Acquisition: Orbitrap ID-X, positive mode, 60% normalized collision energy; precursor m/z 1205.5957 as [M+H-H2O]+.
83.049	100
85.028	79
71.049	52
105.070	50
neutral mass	1222.5982
formula	C58H94O27
fragments	85.028 C4H5O2+, 83.049 C5H7O+, 71.049 C4H7O+
class	Prenol lipids / Terpene glycosides
np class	Terpenoids / Triterpenoids
name	Mi-saponin A
smiles	CC1OC(OC2C(O)COC(OC3C(C)OC(OC4C(OC(=O)C56CCC(C)(C)CC5C5=CCC7C8(C)CC(O)C(OC9OC(CO)C(O)C(O)C9O)C(C)(CO)C8C(O)CC7(C)C5(C)CC6)OCC(O)C4O)C(O)C3O)C2O)C(O)C(O)C1O
